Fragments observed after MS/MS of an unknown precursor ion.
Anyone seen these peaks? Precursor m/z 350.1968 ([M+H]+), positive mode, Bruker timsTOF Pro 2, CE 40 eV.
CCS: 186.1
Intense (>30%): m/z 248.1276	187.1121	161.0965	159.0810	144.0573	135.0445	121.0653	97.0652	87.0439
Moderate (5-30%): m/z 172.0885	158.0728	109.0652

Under [M+H]+, neutral M equals 350.1968 - 1.0073 = 349.1895 Da.
Accurate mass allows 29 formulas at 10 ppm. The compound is C19H27NO5 (+1.7 ppm, 7 rings plus double bonds).
Observed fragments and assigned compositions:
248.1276 C14H18NO3+, loss of C5H10O2
187.1121 C13H15O+, loss of C6H13NO4
161.0965 C11H13O+, loss of C8H15NO4
159.0810 C11H11O+, loss of C8H17NO4
144.0573 C10H8O+, loss of C9H20NO4
135.0445 C8H7O2+, loss of C11H21NO3
121.0653 C8H9O+, loss of C11H19NO4
97.0652 C6H9O+, loss of C13H19NO4
87.0439 C4H7O2+, loss of C15H21NO3
Conclusion: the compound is COc1ccc(C2(CNC(=O)CC3OCCCO3)CCOCC2)cc1, formula C19H27NO5.
Isomers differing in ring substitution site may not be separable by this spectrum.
